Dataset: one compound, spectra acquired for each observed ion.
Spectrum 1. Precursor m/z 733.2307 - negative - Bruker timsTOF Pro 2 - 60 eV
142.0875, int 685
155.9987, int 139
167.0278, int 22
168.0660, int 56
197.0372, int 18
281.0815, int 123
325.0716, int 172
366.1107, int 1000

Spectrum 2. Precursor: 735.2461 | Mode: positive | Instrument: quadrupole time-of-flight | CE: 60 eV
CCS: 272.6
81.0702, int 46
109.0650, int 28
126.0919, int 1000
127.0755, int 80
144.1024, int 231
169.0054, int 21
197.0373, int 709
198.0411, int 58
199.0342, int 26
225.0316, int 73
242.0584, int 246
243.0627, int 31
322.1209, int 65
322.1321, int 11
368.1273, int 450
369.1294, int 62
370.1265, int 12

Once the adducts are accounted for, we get 367.1190 from 733.2307 as [2M-H]-, 367.1194 from 735.2461 as [2M+H]+.
1. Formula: C18H22ClNO5
2. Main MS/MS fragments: from the [2M-H]- precursor, 366.1107 C18H21ClNO5-; 168.0660 C8H10NO3-; 142.0875 C7H12NO2-
3. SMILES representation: O=C(Cc1cc(Cl)c2c(c1)OCCCO2)NC1CCC(C(=O)O)CC1
